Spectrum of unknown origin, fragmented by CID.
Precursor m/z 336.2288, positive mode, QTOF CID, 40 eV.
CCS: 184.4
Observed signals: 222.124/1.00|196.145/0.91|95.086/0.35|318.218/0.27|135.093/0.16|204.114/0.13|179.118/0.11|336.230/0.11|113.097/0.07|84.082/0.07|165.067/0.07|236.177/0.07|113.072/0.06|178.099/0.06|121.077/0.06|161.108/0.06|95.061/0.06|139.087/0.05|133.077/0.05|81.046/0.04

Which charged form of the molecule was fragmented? [M+H]+. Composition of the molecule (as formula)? C18H29N3O3. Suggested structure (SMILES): CCC1OCCCC1C(=O)N1CCC(c2ccnn2CCO)CC1. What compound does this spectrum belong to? 2-{5-[1-(2-ethyloxane-3-carbonyl)piperidin-4-yl]-1H-pyrazol-1-yl}ethan-1-ol.
